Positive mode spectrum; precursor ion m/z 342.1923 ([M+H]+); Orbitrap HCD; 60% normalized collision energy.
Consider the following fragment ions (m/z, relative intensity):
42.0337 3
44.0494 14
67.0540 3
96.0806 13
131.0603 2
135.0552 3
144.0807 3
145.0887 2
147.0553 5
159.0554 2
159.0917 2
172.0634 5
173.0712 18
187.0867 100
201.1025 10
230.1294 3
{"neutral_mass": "341.1852", "fragments": "187.0867 C11H11N2O+, 173.0712 C10H9N2O+, 44.0494 C2H6N+", "formula": "C18H23N5O2", "rdbe": "10", "smiles": "CC(C)c1noc(CN2CCC(n3c(=O)[nH]c4ccccc43)CC2)n1"}
